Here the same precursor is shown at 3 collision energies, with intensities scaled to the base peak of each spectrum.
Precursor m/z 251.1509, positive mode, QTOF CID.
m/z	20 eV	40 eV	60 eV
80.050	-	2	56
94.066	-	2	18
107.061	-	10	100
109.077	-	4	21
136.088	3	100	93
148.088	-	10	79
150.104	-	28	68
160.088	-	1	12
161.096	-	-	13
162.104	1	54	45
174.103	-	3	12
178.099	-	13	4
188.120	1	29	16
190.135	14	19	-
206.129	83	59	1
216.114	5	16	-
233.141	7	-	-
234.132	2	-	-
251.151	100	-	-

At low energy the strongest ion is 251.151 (C12H19N4O2+), but at high energy 107.061 (C6H7N2+) outgrows it.
Question: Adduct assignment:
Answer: [M+H]+
Question: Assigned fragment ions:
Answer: 216.114 C12H14N3O+, 206.129 C11H16N3O+, 190.135 C11H16N3+, 188.120 C11H14N3+, 178.099 C9H12N3O+, 174.103 C10H12N3+, 162.104 C9H12N3+, 160.088 C9H10N3+
Question: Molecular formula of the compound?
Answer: C12H18N4O2
Question: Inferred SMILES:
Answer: Cc1cnc(N2CCCC(O)(C(N)=O)C2)nc1C
